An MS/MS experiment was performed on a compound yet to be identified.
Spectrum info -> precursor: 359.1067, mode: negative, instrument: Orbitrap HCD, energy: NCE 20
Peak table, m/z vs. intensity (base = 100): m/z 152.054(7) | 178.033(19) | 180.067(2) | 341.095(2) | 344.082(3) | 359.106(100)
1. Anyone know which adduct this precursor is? [M-H]-
2. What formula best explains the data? C18H20N2O4S
3. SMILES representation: COc1ccc(C(=O)Nc2sc3c(c2C(N)=O)CCCC3)cc1OC
